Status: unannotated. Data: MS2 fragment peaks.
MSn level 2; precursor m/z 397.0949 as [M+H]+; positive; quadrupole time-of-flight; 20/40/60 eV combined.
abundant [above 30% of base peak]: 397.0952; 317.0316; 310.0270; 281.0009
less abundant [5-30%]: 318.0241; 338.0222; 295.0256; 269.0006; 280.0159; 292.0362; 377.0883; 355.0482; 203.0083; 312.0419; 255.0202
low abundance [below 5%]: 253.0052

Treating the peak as [M+H]+ leaves a neutral of 397.0949 - 1.0073 = 396.0876 Da.
Q: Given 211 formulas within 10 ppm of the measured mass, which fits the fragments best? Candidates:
C12H13FN10O3S -0.2 ppm, 95%
C20H17N2O5P +0.3 ppm, 96%
C18H19F2N2O2PS +0.8 ppm, 94%
C19H13FN4O5 +1.6 ppm, 95%
C17H15F3N4O2S +2.1 ppm, 100%
Anyone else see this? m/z 377.0883 fits C17H15F2N4O2S+ from C17H15F3N4O2S but nothing from C20H17N2O5P.
Top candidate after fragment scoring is C17H15F3N4O2S at +2.1 ppm with RDBE 11.
Fragment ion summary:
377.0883 C17H15F2N4O2S+, loss of hydrogen fluoride (FH)
355.0482 C14H10F3N4O2S+, loss of propene (C3H6)
338.0222 C14H7F3N3O2S+, loss of C3H9N
312.0419 C13H9F3N3OS+, loss of C4H7NO
310.0270 C13H7F3N3OS+, loss of C4H9NO
281.0009 C12H4F3N2OS+, loss of C5H12N2O
280.0159 C12H5F3N3S+, loss of C5H11NO2
On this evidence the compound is 2-{7-oxo-3-[3-(trifluoromethyl)phenyl]-6H,7H-[1,2]thiazolo[4,5-d]pyrimidin-5-yl}-N-(propan-2-yl)acetamide (C17H15F3N4O2S), SMILES CC(C)NC(=O)Cc1nc2c(-c3cccc(C(F)(F)F)c3)nsc2c(=O)[nH]1.
